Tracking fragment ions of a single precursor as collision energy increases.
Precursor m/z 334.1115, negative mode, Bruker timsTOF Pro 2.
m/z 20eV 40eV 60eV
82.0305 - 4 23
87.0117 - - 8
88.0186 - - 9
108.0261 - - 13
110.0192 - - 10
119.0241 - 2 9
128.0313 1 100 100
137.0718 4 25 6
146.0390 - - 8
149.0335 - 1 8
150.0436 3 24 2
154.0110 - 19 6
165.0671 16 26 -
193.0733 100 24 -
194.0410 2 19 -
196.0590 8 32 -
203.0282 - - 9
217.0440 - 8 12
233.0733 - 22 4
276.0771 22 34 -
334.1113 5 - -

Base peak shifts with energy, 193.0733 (C8H9N4O2-) first, then 128.0313 (C6H4F2N-) at the top of the ramp.
1. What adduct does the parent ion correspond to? [M-H]-
2. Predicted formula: C15H15F2N5O2
3. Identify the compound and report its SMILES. Cc1c(NC(=O)C2CC(=O)N(c3cc(F)cc(F)c3)C2)nnn1C
